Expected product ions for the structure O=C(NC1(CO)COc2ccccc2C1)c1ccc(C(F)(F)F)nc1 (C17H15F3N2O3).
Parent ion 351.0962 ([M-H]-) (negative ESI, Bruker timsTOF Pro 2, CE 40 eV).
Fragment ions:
+++ (over 30%) at m/z 146.022 [C6H3F3N-] / 189.028 [C7H4F3N2O-] / 215.045 [C9H6F3N2O-].
++ (5 to 30%) at m/z 133.029 / 133.066 [C9H9O-] / 161.061 [C10H9O2-] / 227.044 [C10H6F3N2O-] / 321.088 [C16H12F3N2O2-].
CCS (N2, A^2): 187.8
